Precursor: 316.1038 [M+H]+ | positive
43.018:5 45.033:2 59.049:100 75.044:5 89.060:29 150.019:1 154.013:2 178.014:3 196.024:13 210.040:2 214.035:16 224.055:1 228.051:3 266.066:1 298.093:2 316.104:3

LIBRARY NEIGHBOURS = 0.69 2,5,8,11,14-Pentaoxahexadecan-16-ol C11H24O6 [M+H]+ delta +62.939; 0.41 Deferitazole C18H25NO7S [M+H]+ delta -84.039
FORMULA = C13H17NO8
SMILES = COC(=O)c1c(OC)c(=O)c(C(=O)O)cn1CC(OC)OC
INSTRUMENT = Orbitrap ID-X
COLLISION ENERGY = 45% (normalized)
